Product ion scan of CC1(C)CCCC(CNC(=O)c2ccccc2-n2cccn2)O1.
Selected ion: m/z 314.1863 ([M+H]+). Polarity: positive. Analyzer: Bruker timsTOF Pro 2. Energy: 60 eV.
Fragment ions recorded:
DOMINANT [> 30 %]: 116.050 171.056
INTERMEDIATE [5–30 %]: 77.039 89.039 90.034 102.034 104.026 128.050 130.030 142.053 143.061 144.045 145.040 153.045
MINOR [≤ 5 %]: 104.050 115.055
Ion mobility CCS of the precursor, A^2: 176.2
